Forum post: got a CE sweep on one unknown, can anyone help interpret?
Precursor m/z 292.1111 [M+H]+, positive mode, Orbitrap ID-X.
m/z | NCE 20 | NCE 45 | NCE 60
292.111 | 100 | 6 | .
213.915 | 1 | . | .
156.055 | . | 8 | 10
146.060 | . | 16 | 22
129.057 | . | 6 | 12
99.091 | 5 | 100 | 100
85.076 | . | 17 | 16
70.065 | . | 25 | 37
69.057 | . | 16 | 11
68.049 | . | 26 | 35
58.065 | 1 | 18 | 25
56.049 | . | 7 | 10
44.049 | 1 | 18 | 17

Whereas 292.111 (C14H18N3O2S+) is the most intense fragment under gentle conditions, 99.091 (C5H11N2+) prevails under harsh ones.
{"fragments": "129.057 C9H7N+; 99.091 C5H11N2+; 85.076 C4H9N2+; 70.065 C4H8N+; 69.057 C4H7N+; 68.049 C4H6N+; 58.065 C3H8N+; 44.049 C2H6N+", "formula": "C14H17N3O2S", "class": "Organoheterocyclic compounds > Isoquinolines and derivatives", "smiles": "c1(S(=O)(=O)N2CCCNCC2)cccc2cnccc12", "name": "Fasudil"}
